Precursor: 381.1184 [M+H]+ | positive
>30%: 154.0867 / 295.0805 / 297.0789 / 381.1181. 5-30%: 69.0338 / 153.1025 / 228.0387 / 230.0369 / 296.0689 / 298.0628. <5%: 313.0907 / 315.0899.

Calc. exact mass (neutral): 380.1099
Candidate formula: C18H25BrN2O2
Note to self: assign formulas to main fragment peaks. 295.0805 C14H20BrN2+; 154.0867 C8H12NO2+; 69.0338 C4H5O+
Give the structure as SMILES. CC(C)(CNC(=O)CCCNC(=O)C1CC1)c1ccc(Br)cc1
Instrument: Bruker timsTOF Pro 2
Energy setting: 20 eV
CCS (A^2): 184.1
